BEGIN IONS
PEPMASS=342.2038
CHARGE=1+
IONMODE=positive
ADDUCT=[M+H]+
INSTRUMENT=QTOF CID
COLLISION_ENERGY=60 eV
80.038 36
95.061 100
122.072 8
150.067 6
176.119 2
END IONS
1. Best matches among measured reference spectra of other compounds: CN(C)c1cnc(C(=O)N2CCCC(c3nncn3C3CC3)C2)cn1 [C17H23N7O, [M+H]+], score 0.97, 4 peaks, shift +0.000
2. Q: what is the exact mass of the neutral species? 341.1964
3. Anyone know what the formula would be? C17H23N7O
4. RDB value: 10
5. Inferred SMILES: CN(C)c1cnc(C(=O)N2CCCC(c3nnc4n3CCC4)C2)cn1
